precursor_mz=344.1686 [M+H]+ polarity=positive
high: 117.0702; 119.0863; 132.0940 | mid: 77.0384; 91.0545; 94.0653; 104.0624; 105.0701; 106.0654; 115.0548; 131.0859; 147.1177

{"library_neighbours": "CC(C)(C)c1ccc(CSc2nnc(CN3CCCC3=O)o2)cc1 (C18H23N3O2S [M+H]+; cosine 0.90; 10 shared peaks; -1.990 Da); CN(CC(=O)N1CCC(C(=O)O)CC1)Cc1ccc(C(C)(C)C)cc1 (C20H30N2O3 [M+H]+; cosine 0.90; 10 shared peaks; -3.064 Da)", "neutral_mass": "343.1606", "formula": "C20H25NO2S", "precursor_ion": "C20H26NO2S+", "smiles": "CC(C)(C)c1ccc(CS(=O)CCC(=O)Nc2ccccc2)cc1", "instrument": "Bruker timsTOF Pro 2", "collision_energy": "60 eV", "ccs": "188.1"}
